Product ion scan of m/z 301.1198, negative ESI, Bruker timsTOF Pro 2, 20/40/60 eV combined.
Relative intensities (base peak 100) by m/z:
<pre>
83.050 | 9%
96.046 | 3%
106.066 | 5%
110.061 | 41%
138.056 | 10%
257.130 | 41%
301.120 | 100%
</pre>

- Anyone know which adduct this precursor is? [M-H]-
- Mass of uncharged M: 302.1267
- Which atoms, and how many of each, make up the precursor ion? C16H17N2O4-
- Composition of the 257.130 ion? C15H17N2O2-
- What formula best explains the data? C16H18N2O4
- Any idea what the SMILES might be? O=C(NC1CCN(c2ccc(C)cc2)C1=O)C1CC1C(=O)O
